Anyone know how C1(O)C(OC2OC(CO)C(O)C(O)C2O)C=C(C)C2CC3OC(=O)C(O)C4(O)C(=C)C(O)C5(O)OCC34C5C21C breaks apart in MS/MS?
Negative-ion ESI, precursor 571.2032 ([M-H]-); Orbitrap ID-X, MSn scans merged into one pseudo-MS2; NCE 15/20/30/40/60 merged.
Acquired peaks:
55.0187   142 (C3H3O-)
59.0134   1000 (C2H3O2-)
71.0134   432 (C3H3O2-)
85.0290   114 (C4H5O2-)
89.0240   245 (C3H5O3-)
99.0448   141 (C5H7O2-)
101.0240   264 (C4H5O3-)
113.0240   146 (C5H5O3-)
119.0345   150 (C4H7O4-)
125.0241   578 (C6H5O3-)
267.1023   141 (C17H15O3-)
283.1337   765 (C18H19O3-)
301.1440   169 (C18H21O4-)
463.1970   648 (C24H31O9-)
507.1865   194 (C25H31O11-)
553.1923   228 (C26H33O13-)
